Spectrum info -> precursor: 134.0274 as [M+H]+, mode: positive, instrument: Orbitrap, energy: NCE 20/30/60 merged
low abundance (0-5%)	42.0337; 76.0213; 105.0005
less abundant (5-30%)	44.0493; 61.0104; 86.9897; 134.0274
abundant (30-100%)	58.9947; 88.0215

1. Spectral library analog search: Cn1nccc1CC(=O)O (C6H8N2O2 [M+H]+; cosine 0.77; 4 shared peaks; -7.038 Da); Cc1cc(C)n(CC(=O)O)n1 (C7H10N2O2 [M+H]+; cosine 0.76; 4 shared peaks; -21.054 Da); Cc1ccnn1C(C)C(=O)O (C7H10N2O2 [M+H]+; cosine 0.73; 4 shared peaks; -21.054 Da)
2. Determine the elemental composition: C4H7NO2S
3. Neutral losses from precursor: CH2O2 (formic acid (or H2O + CO)) to 88.0215, C2H5NO2 (glycine) to 58.9947
4. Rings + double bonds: 2
5. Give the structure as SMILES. O=C(O)C1CSCN1
6. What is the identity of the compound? Timonacic
